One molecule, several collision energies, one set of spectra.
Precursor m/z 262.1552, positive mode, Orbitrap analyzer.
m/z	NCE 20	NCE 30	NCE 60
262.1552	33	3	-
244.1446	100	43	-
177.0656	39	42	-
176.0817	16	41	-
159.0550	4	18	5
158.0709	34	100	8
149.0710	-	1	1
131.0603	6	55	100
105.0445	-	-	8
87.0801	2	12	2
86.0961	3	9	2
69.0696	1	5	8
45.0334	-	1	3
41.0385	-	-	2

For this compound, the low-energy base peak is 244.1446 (C14H18N3O+) and the high-energy base peak is 131.0603 (C8H7N2+).
{"adduct": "[M+H]+", "fragments": "244.1446 C14H18N3O+, 176.0817 C9H10N3O+, 159.0550 C9H7N2O+, 158.0709 C9H8N3+, 131.0603 C8H7N2+, 87.0801 C5H11O+", "formula": "C14H19N3O2", "smiles": "CC(O)C(C)(C)NC(=O)Cc1cn2ccccc2n1"}
